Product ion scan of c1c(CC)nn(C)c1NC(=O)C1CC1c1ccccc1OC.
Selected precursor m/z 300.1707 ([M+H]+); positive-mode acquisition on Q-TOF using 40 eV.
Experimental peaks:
<peaks>
91.055 : 15 <C7H7+>
98.072 : 10 <C4H8N3+>
107.050 : 4 <C7H7O+>
111.080 : 6
115.055 : 8 <C9H7+>
117.070 : 5 <C9H9+>
119.086 : 3 <C9H11+>
124.051 : 3 <C5H6N3O+>
126.104 : 100 <C6H12N3+>
127.055 : 4 <C10H7+>
128.062 : 2 <C10H8+>
131.050 : 6 <C9H7O+>
132.058 : 7 <C7H6N3+>
143.050 : 3 <C10H7O+>
144.057 : 6 <C8H6N3+>
147.081 : 22 <C10H11O+>
152.083 : 9 <C7H10N3O+>
157.066 : 5 <C11H9O+>
160.053 : 54 <C8H6N3O+>
175.076 : 7 <C11H11O2+>
</peaks>
CCS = 177.4
